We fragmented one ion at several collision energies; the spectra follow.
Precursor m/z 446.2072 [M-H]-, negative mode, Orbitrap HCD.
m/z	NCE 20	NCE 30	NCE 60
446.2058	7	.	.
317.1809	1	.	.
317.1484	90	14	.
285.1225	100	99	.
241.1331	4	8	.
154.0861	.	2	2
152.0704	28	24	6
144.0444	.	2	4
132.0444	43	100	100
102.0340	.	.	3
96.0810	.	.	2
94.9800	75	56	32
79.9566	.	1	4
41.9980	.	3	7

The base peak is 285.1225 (C16H17N2O3-) when the collision energy is low and 132.0444 (C8H6NO-) when it is high.
FRAGMENTS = 317.1484 C17H21N2O4-, 285.1225 C16H17N2O3-, 152.0704 C8H10NO2-, 132.0444 C8H6NO-
FORMULA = C26H29N3O4
NAME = EiM08-03966
SMILES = COC(=O)C(Cc1c[nH]c2ccccc12)NC(=O)C(CC(C)C)N1Cc2ccccc2C1=O
